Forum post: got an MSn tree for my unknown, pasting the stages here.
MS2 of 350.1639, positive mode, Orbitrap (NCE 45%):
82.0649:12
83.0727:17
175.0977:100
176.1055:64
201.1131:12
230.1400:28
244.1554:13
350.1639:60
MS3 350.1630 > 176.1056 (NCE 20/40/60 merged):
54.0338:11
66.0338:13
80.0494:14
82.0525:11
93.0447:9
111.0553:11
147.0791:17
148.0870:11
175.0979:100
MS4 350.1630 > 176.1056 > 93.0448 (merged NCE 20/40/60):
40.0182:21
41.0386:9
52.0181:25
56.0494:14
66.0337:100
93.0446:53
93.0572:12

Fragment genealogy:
C16H24N5O2S+ -(C7H12NO2S)-> C9H12N4+
adduct	[M+H]+
formula	C16H23N5O2S
smiles	Cc1cc(N2CCC(N(C)S(=O)(=O)C3CC3)C2)n2nc(C)cc2n1
name	N-(1-{2,5-dimethylpyrazolo[1,5-a]pyrimidin-7-yl}pyrrolidin-3-yl)-N-methylcyclopropanesulfonamide
